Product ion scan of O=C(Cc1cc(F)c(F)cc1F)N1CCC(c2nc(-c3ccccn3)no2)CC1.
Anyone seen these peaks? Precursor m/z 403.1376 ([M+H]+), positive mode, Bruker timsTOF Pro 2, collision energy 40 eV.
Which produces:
strong (>30%): 112.0765 120.0563 145.0269 231.1249 403.1380
medium (5-30%): 84.0813 385.1270
weak (<5%): 78.0342 82.0657 94.0658 105.0452 132.0563 198.1027 214.1221 238.0844 256.0946
Collision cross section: 174.9
